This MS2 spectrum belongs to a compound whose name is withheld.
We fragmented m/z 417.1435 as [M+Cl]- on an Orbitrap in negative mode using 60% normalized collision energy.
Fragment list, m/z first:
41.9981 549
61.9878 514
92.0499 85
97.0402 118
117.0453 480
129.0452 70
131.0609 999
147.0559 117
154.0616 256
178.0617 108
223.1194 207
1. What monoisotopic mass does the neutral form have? 382.1753
2. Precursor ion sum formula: C19H22ClN6O3-
3. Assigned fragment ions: 223.1194 C10H15N4O2-, 178.0617 C8H8N3O2-, 154.0616 C6H8N3O2-, 131.0609 C8H7N2-, 117.0453 C7H5N2-, 97.0402 C4H5N2O-, 92.0499 C6H6N-, 41.9981 CNO-
4. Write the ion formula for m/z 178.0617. C8H8N3O2-
5. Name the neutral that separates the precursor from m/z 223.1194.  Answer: C9H7ClN2O
6. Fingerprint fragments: 41.9981 = cyanate
7. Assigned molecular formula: C19H22N6O3
8. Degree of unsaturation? 12
9. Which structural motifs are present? amide; benzene ring; pyrrolidine; imidazole; pyrimidine
10. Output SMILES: Cn1c(N2CCC(NC(=O)Cn3cnc4ccccc43)C2)cc(=O)n(C)c1=O
